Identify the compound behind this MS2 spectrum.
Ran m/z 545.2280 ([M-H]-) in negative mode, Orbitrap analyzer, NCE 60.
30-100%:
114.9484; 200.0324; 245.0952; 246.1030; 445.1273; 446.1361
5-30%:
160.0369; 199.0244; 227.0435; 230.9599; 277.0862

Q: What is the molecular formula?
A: C30H29F3N6O
Q: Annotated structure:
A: C1CN(C)CCN1Cc1cc(NC(=O)c2ccc(CC)c(C#Cc3cnc4ccnn4c3)c2)cc(C(F)(F)F)c1
